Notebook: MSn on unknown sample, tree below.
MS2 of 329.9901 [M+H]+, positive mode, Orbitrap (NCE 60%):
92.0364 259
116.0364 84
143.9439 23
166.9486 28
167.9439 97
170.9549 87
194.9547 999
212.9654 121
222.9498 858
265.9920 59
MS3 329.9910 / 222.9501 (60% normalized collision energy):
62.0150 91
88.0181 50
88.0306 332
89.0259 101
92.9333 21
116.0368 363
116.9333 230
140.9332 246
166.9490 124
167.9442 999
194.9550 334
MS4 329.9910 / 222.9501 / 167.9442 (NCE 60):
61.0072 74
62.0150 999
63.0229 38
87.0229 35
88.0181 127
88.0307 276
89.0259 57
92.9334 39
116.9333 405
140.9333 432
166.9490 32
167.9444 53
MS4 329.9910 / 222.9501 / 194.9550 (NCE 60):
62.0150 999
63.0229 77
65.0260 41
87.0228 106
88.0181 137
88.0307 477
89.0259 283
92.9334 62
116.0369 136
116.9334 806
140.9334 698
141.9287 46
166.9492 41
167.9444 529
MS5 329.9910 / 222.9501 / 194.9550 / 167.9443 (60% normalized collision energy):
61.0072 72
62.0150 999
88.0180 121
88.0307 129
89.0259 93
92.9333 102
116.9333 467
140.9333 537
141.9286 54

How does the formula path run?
C11H13BrN3O2S+, minus C3H9NOS gives C8H4BrN2O+, minus C2HNO gives C6H3BrN+
C11H13BrN3O2S+, minus C3H9NOS gives C8H4BrN2O+, minus CO gives C7H4BrN2+, minus CHN gives C6H3BrN+
From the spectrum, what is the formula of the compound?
C11H12BrN3O2S
Proposed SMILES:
C(=O)(NCC[S+](C)[O-])c1ccc2c(Br)cnn2c1
